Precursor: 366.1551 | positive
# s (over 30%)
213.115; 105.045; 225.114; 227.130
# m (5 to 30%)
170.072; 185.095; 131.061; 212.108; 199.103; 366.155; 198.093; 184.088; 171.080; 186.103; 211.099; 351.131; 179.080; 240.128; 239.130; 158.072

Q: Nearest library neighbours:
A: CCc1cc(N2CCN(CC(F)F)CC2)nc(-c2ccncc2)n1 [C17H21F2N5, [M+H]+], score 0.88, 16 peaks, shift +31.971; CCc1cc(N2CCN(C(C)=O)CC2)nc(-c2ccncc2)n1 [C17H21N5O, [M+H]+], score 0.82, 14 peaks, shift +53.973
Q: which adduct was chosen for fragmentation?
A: [M+H]+
Q: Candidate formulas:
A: C13H26F3NO5S (-1.5 ppm), C12H24FN7OS2 (+2.9 ppm), C17H18F3N5O (+4.0 ppm); 71 CHNOPSFCl formulas within 10 ppm
Q: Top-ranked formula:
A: C17H18F3N5O
Q: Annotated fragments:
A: 351.131 C16H16F3N5O+; 225.114 C13H13N4+; 186.103 C11H12N3+; 158.072 C9H8N3+; 131.061 C8H7N2+
Q: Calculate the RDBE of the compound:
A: 10
Q: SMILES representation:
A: CCc1cc(N2CCN(CC(F)(F)F)C(=O)C2)nc(-c2ccncc2)n1
Q: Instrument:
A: Bruker timsTOF Pro 2
Q: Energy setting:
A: 60 eV
Q: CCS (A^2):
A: 186.3
